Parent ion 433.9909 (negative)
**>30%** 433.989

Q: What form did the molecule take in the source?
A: [M-H]-
Q: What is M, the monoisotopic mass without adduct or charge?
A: 434.9980
Q: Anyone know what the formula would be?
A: C19H11ClFNO6S
Q: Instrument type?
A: Orbitrap ID-X
Q: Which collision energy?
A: NCE 20
